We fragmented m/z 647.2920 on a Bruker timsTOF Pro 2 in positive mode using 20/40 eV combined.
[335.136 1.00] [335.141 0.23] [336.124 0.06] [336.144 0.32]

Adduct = [2M+Na]+
Formula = C16H17FN6
